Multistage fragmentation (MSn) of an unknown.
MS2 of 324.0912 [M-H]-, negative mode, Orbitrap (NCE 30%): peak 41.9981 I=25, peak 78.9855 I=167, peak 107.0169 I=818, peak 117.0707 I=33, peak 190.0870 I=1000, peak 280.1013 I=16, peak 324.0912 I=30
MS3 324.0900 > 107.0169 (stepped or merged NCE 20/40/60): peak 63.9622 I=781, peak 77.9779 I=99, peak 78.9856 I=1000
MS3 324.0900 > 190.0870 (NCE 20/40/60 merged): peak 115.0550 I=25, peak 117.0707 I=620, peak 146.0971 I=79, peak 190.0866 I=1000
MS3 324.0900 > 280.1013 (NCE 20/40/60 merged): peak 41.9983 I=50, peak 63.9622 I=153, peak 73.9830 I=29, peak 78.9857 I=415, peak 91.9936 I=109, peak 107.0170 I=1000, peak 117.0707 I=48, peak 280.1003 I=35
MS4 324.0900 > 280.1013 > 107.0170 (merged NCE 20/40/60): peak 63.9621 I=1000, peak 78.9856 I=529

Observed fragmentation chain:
C15H18NO5S- -(C12H11NO3)-> C3H7O2S-
C15H18NO5S- -(C4H6O3S)-> C11H12NO2-
C15H18NO5S- -(CO2)-> C14H18NO3S- -(C11H11NO)-> C3H7O2S-
Based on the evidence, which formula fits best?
C15H19NO5S
SMILES:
CC(C(=O)N1CC(C(=O)O)C(c2ccccc2)C1)S(C)(=O)=O
